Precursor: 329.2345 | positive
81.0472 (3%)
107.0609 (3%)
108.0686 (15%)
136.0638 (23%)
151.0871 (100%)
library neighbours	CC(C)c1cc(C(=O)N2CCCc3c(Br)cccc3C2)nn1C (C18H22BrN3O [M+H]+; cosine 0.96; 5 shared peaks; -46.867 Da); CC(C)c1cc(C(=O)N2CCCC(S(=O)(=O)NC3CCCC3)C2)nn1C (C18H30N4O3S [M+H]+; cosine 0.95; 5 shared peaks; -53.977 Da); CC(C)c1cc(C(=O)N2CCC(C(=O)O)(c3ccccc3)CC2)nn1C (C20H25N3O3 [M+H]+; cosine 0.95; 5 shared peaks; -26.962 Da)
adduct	[M+H]+
candidate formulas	C16H29FN4O2 (-0.7 ppm), C19H28N4O (+2.8 ppm), C18H33ClN2O (-2.8 ppm), C18H32O5 (+6.9 ppm); 13 CHNOPSFCl formulas within 10 ppm
formula	C19H28N4O
fragments	151.0871 C8H11N2O+, 136.0638 C7H8N2O+, 108.0686 C6H8N2+
smiles	CC(C)c1cc(C(=O)NC(C)C(c2ccccc2)N(C)C)nn1C
instrument	Bruker timsTOF Pro 2
collision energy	60 eV
ccs	187.1
